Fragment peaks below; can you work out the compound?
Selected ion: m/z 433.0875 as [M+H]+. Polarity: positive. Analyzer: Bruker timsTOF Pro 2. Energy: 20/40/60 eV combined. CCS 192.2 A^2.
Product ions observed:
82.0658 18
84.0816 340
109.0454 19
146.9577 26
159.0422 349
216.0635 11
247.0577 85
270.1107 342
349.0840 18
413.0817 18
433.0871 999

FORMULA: C18H19F3N2O3S2
GROUPS: amide; sulfonamide; benzene ring; piperidine; thiophene; trifluoromethyl
SMILES: O=C(Cc1cccc(C(F)(F)F)c1)N1CCC(NS(=O)(=O)c2cccs2)CC1
NAME: N-(1-{2-[3-(trifluoromethyl)phenyl]acetyl}piperidin-4-yl)thiophene-2-sulfonamide
